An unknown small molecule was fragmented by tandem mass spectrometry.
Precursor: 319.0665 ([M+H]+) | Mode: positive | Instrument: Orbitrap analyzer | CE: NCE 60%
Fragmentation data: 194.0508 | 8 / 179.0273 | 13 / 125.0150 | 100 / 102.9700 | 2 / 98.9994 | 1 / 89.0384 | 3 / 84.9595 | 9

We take [M+H]+, so the intact neutral weighs 319.0665 - 1.0073 = 318.0592 Da.
Accurate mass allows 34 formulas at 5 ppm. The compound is C16H15ClN2OS (-0.4 ppm, 10 rings plus double bonds).
Interpretation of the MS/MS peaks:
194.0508 C9H10N2OS+, loss of C7H6Cl
179.0273 C8H7N2OS+, loss of C8H9Cl
125.0150 C7H6Cl+, loss of C9H10N2OS; chlorobenzyl
89.0384 C7H5+, loss of C9H11ClN2OS
Proposed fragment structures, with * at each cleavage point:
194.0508 *Sc1nc2cc(OC)ccc2n1C
125.0150 *Cc1ccc(Cl)cc1
89.0384 *Cc1ccc(*)cc1
On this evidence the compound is 2-[(4-chlorophenyl)methylthio]-5-methoxy-1-methylbenzimidazole (C16H15ClN2OS), SMILES COc1ccc2c(c1)nc(SCc1ccc(Cl)cc1)n2C.
Positional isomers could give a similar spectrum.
